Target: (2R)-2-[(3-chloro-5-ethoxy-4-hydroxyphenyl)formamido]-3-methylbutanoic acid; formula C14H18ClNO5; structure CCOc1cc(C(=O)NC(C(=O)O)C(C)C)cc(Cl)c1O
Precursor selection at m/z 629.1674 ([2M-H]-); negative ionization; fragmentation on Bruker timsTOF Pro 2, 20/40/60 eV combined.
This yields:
m/z 142.0507; 133 (C6H8NO3-) / 142.9900; 30 (C6H4ClO2-) / 171.0216; 112 (C8H8ClO2-) / 234.1131; 63 (C13H16NO3-) / 241.0511; 26 / 270.0904; 28 (C13H17ClNO3-) / 314.0809; 999 (C14H17ClNO5-).
